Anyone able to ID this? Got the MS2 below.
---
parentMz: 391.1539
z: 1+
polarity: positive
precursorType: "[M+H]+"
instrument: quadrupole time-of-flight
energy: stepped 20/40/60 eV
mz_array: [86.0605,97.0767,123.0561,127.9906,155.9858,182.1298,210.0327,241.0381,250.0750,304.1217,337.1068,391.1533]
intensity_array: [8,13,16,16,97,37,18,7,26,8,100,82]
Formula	C19H23ClN4O3
Smiles	CCn1cc(C2CN(C(=O)c3cnc(OCC4CC4)c(Cl)c3)CCO2)cn1
